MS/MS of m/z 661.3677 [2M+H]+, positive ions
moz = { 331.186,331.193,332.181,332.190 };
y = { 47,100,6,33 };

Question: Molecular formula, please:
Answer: C16H22N6O2
Question: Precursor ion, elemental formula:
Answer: C32H45N12O4+
Question: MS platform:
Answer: Bruker timsTOF Pro 2
Question: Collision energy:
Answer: 20 eV
